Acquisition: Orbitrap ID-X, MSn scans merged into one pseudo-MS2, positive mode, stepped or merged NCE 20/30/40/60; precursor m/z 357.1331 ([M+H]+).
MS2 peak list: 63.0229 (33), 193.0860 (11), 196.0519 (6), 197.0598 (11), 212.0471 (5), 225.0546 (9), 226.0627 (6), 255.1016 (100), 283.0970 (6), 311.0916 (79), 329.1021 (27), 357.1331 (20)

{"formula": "C20H20O6", "smiles": "c1(-c2ccc(C(=O)OCC)o2)coc2cc(OC)c(CCC)cc2c1=O"}
